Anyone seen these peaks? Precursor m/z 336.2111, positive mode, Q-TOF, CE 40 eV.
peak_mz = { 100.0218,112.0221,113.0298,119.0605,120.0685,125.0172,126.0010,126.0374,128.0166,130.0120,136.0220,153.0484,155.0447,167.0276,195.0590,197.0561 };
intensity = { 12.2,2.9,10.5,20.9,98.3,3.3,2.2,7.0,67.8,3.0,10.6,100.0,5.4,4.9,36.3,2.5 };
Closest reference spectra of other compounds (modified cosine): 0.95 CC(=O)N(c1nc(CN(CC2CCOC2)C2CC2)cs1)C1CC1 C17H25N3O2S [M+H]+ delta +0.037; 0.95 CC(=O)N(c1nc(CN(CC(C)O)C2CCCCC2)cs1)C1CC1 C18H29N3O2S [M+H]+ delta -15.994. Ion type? [M+H]+. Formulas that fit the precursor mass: C18H29N3OS (+2.1 ppm), C15H27F6N (-2.8 ppm), C17H31ClFNO2 (+3.2 ppm); 21 CHNOPSFCl formulas within 10 ppm. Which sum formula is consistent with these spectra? C18H29N3OS. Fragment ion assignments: 195.0590 C9H11N2OS+; 167.0276 C7H7N2OS+; 153.0484 C7H9N2S+; 136.0220 C7H6NS+; 126.0374 C6H8NS+; 125.0172 C5H5N2S+; 100.0218 C4H6NS+. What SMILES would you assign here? CC(=O)N(c1nc(CNC(C)CC2CCCCC2)cs1)C1CC1.
